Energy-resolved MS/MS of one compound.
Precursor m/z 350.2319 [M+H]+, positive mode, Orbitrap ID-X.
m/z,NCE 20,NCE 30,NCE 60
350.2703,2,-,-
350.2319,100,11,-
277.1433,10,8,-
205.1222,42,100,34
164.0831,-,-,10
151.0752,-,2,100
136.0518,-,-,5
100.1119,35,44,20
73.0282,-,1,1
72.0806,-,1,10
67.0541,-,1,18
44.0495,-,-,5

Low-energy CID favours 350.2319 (C20H32NO4+), whereas high-energy CID favours 151.0752 (C9H11O2+).
{"formula": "C20H31NO4", "smiles": "CCN(CC)CCOC(=O)C1(c2ccc(OC)c(OC)c2)CCCC1", "name": "2-(diethylamino)ethyl 1-(3,4-dimethoxyphenyl)cyclopentanecarboxylate"}
